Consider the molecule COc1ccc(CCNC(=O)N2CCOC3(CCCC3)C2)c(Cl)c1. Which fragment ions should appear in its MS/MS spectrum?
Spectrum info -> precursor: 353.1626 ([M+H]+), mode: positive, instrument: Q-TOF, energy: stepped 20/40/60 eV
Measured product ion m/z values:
mass/charge,INTENSITY,assignment
353.163,30,C18H26ClN2O3+
273.100,3,C12H18ClN2O3+
169.042,13,C9H10ClO+
142.123,100,C8H16NO+
134.073,3,
124.112,2,C8H14N+
103.055,2,C8H7+
97.089,2,C6H11N+
81.070,17,C6H9+
79.055,8,C6H7+
77.039,2,C6H5+
74.061,3,C3H8NO+
